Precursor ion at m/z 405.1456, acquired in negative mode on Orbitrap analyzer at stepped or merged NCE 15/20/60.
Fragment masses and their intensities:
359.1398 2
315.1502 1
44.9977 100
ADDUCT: [M+HCOO]-
FORMULA: C19H21FN2O4
PRECURSOR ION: C20H22FN2O6-
FRAGMENTS: 44.9977 CHO2-
CLASS: Quinoline carboxylic acids
NAME: nadifloxacin
SMILES: CC1CCc2c(N3CCC(O)CC3)c(F)cc3c(=O)c(C(=O)O)cn1c23
